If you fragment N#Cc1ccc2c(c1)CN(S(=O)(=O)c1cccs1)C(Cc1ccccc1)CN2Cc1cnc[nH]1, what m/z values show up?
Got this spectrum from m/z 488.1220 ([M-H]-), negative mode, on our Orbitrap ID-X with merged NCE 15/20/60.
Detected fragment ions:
[82.9957:27]
[116.0503:5]
[141.0457:21]
[143.0613:30]
[146.9579:30]
[161.9688:7]
[317.0283:5]
[408.0828:100]
